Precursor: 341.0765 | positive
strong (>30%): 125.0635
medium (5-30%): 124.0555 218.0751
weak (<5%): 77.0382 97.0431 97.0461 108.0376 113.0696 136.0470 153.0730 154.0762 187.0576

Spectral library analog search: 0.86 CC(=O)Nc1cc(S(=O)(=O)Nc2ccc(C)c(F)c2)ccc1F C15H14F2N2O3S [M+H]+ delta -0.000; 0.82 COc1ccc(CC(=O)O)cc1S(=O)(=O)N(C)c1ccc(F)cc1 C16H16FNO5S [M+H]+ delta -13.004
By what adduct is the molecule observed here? [M+H]+
Formulas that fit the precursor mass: C15H14F2N2O3S (-0.3 ppm), C15H11F3N2O4 (+6.3 ppm), C14H17Cl2F3N2 (-8.4 ppm); 112 CHNOPSFCl formulas within 10 ppm
Which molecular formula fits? C15H14F2N2O3S
What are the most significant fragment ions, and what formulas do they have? 124.0555 C7H7FN+
Neutral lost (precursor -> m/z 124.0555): C8H8FNO3S
How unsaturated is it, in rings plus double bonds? 9
functional_groups: amide, aniline nitrogen, sulfonamide, benzene ring, aryl fluoride
Please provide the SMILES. CC(=O)Nc1cc(S(=O)(=O)Nc2ccc(F)c(C)c2)ccc1F
Which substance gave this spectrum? N-{2-fluoro-5-[(4-fluoro-3-methylphenyl)sulfamoyl]phenyl}acetamide
Instrument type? Bruker timsTOF Pro 2
CE: 40 eV
CCS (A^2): 180.6
